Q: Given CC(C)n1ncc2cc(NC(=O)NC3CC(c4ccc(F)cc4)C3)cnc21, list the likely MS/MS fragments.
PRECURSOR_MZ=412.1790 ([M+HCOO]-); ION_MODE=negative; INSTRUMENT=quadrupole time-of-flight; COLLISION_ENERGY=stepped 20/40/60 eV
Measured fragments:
Large, over 30%: 175.0991	366.1739	132.0443
